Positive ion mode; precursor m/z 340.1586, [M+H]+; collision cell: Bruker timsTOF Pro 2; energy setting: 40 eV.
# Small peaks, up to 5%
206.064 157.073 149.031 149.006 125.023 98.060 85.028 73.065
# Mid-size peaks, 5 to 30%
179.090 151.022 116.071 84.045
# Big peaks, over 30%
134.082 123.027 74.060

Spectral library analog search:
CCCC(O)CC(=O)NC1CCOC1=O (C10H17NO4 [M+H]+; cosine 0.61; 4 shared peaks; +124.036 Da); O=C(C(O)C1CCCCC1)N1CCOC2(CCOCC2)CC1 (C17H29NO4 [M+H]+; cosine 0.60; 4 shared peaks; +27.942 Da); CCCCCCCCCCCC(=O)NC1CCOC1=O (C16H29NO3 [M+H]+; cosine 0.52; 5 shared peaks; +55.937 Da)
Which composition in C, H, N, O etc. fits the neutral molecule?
C17H25NO4S
Assign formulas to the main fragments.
134.082 C5H12NO3+; 123.027 C7H7S+; 74.060 C3H8NO+
Any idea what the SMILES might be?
COC(=O)C(C)(CO)NC(=O)CSc1ccc(C(C)(C)C)cc1
